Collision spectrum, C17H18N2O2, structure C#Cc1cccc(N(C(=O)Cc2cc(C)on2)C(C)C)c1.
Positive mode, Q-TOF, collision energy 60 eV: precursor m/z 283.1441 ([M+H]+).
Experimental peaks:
75.0240 (492) 89.0393 (362) 91.0551 (1000) 96.0451 (938) 101.0394 (882) 117.0582 (835) 118.0657 (838) 130.0663 (562) 143.0742 (376) 154.0661 (427) 169.0773 (533)
